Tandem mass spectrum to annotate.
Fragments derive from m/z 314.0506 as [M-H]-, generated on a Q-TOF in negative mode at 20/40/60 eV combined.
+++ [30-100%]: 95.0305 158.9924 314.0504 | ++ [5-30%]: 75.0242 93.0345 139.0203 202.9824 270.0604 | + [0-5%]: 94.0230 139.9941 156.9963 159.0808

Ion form [M-H]-; neutral M computed as 314.0506 + 1.0073 = 315.0579.
Q: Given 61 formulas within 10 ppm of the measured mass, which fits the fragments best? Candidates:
C13H14FNO5S +0.6 ppm, 100%
C12H12F2N3O3P -1.8 ppm, 100%
C10H15F2NO6S -3.0 ppm, 100%
C8H15ClFN5O3S +3.4 ppm, 100%
Candidates C13H14FNO5S and C12H12F2N3O3P explain the spectrum equally; C13H14FNO5S is correct (+0.6 ppm, RDBE 7).
Given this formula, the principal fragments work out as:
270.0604 C12H13FNO3S-, loss of carbon dioxide (CO2)
158.9924 C6H4FO2S-, loss of C7H9NO3
95.0305 C6H4F-, loss of C7H9NO5S
93.0345 C6H5O-, loss of C7H8FNO4S
75.0242 C6H3-, loss of C7H10FNO5S
Assigned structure O=S(=O)(c1ccc(C(=O)O)cc1F)N1CC(O)(C2CC2)C1; molecular formula C13H14FNO5S.
